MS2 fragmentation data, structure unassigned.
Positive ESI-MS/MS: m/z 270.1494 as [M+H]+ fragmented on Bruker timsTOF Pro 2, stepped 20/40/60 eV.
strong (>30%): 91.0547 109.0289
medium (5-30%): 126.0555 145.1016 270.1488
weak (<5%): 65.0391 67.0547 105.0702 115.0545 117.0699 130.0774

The [M+H]+ assignment implies a neutral mass of 270.1494 - 1.0073 = 269.1421 Da.
Candidates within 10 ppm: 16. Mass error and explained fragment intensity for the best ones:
C10H19N7S -0.5 ppm, 59%
C17H19NO2 +2.0 ppm, 100%
C14H20FNO3 -2.2 ppm, 99%
C12H20ClN5 +5.2 ppm, 66%
C10H16FN7O +7.8 ppm, 67%
Coverage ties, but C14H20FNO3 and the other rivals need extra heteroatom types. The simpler C17H19NO2 is right (+2.0 ppm; RDBE 9).
Fragment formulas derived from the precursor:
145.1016 C11H13+, loss of C6H7NO2
126.0555 C6H8NO2+, loss of C11H12
109.0289 C6H5O2+, loss of C11H15N
91.0547 C7H7+, loss of C10H13NO2
67.0547 C5H7+, loss of C12H13NO2
65.0391 C5H5+, loss of C12H15NO2
Annotation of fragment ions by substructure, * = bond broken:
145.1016 *CC1(c2ccccc2)CCC1
126.0555 *NC(=O)c1occc1C
109.0289 *C(=O)c1occc1C
67.0547 *CC1(*)CCC1
Matched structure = 3-methyl-N-[(1-phenylcyclobutyl)methyl]furan-2-carboxamide, C17H19NO2, Cc1ccoc1C(=O)NCC1(c2ccccc2)CCC1
